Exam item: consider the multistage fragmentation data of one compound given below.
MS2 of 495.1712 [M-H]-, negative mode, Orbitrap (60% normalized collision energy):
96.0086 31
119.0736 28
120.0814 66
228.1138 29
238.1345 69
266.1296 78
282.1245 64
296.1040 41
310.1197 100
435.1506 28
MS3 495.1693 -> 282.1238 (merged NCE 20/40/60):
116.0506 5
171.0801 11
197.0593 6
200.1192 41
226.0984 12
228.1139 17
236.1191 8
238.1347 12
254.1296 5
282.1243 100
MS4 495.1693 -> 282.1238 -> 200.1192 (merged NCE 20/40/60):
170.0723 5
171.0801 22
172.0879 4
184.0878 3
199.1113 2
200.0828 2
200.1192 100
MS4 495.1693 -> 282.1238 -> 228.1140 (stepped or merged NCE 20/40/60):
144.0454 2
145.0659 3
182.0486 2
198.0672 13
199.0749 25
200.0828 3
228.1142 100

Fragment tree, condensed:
C25H27N4O5S- -(C9H11NO3S)-> C16H16N3O2- -(C4H2O2)-> C12H14N3-
C25H27N4O5S- -(C9H11NO3S)-> C16H16N3O2- -(C3H2O)-> C13H14N3O-
1. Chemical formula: C25H28N4O5S
2. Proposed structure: CCCc1nn2c(c1-c1ccc(OC)c(S(=O)(=O)Nc3ccc(CC)cc3)c1)NC(=O)CCC2=O
